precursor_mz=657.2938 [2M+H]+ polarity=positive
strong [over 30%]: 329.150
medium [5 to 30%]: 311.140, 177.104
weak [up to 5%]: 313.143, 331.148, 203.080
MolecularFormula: C18H20N2O4. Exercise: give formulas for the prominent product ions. 329.150 C18H21N2O4+, 311.140 C18H19N2O3+, 177.104 C10H13N2O+. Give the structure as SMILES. CC(C)c1nc2cc(NC(=O)C3CC=CCC3C(=O)O)ccc2o1. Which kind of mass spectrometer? Bruker timsTOF Pro 2. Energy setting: 40 eV. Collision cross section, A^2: 246.3.
